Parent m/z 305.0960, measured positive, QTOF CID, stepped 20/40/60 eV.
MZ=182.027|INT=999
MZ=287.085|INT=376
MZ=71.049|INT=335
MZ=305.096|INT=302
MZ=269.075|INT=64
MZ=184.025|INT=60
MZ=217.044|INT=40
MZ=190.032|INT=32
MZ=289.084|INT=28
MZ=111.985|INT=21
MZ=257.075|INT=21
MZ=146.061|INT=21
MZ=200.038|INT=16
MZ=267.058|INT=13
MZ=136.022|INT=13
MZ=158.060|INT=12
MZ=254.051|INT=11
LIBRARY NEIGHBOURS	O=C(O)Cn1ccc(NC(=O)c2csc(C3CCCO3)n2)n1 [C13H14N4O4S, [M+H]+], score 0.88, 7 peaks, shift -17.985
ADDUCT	[M+H]+
NEUTRAL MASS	304.0882
FORMULA	C15H16N2O3S
FRAGMENTS	287.085 C15H15N2O2S+, 182.027 C8H8NO2S+, 71.049 C4H7O+
NEUTRAL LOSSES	H2O (water) to 287.085
SMILES	Cc1cccc(O)c1NC(=O)c1csc(C2CCCO2)n1
